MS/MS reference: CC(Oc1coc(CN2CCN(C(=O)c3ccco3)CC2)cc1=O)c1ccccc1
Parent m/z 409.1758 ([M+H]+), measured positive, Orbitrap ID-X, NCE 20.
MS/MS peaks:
1) 105.070 (rel. int. 471) <C8H9+>
2) 138.055 (rel. int. 27) <C7H8NO2+>
3) 181.097 (rel. int. 21) <C9H13N2O2+>
4) 237.087 (rel. int. 42) <C11H13N2O4+>
5) 262.071 (rel. int. 50)
6) 305.113 (rel. int. 999) <C15H17N2O5+>
